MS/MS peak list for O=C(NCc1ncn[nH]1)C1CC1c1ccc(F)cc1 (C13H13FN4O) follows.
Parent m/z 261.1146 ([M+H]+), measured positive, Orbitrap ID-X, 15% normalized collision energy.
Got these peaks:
mass=99.0665; y=764 | mass=100.0505; y=27 | mass=135.0605; y=35 | mass=163.0554; y=999 | mass=243.1042; y=168 | mass=261.1146; y=647.
